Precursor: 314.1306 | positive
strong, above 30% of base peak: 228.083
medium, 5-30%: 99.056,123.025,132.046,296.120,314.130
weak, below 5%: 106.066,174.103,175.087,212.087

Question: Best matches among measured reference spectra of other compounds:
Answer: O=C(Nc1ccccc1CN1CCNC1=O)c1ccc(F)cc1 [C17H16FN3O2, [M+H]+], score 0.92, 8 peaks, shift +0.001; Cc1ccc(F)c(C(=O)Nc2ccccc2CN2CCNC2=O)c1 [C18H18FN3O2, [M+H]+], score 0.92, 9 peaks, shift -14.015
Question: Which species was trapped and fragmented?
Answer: [M+H]+
Question: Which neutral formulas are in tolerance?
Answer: C17H16FN3O2 (+2.1 ppm), C9H17F6N3O2 (+2.6 ppm), C12H25ClNO4P (+7.5 ppm); 35 CHNOPSFCl formulas within 10 ppm
Question: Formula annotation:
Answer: C17H16FN3O2
Question: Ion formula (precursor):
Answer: C17H17FN3O2+
Question: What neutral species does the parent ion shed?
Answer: H2O (water) to 296.120
Question: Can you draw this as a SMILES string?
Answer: O=C(Nc1ccccc1CN1CCNC1=O)c1cccc(F)c1
Question: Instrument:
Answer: Bruker timsTOF Pro 2
Question: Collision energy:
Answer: 20 eV
Question: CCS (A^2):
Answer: 171.6
